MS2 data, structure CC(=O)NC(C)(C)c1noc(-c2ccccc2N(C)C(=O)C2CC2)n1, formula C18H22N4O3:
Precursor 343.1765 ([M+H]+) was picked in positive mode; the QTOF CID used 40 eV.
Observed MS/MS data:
# Product m/z	relative abundance	Annotation
69.0336	316	C4H5O+
132.0445	172	C8H6NO+
134.0603	999	C8H8NO+
149.0712	263
150.1029	210
173.1073	121
178.0979	274
216.1132	175	C12H14N3O+
CCS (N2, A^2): 174.3
